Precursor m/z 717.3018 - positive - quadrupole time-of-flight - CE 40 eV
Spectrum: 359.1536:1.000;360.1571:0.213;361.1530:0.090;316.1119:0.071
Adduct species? [2M+H]+
Deduce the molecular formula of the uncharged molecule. C18H22N4O2S
SMILES: CC(C)c1nn(C)c2sc(C(=O)Nc3ccc(OCCN)cc3)cc12
